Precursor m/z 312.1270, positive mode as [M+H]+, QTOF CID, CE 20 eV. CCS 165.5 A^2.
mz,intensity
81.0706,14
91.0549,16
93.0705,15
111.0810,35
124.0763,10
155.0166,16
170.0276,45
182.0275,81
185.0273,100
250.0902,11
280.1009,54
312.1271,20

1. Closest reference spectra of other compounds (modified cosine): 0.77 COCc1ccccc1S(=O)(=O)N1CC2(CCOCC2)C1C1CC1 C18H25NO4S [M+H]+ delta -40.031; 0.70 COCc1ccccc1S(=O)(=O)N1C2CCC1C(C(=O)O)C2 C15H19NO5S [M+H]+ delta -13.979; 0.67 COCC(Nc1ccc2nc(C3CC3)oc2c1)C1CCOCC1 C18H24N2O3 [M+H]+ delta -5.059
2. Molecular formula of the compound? C15H21NO4S
3. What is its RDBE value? 6
4. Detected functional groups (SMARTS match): methoxy; sulfonamide; benzene ring
5. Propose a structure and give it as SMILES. COCc1ccccc1S(=O)(=O)N1CC2(CCOCC2)C1
